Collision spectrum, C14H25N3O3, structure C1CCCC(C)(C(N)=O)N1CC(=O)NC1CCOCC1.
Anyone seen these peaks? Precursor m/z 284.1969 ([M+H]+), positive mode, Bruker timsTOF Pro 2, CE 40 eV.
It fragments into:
**Big peaks** 110.097,239.176
**Mid-size peaks** 98.097,138.092
**Small peaks** 82.066,155.119
